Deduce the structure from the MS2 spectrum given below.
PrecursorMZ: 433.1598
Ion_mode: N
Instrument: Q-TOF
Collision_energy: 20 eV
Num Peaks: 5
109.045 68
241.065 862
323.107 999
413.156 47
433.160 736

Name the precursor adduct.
[M-H]-
Formula:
C22H27FN2O4S
Predicted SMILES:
CC(C)NS(=O)(=O)c1cccc(C(=O)N2CCC(O)(Cc3ccccc3F)CC2)c1
